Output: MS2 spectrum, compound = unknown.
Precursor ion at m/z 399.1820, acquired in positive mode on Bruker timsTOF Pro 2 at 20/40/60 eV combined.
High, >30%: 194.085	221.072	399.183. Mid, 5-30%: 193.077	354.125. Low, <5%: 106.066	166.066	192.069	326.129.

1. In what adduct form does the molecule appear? [M+H]+
2. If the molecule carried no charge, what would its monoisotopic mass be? 398.1743
3. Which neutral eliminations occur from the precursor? C2H7N (dimethylamine or ethylamine) to 354.125
4. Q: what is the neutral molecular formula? C24H22N4O2
5. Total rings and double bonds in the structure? 16
6. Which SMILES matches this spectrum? CN(C)C(=O)Cc1ccc(NC(=O)c2ccc(-n3cnc4ccccc43)cc2)cc1
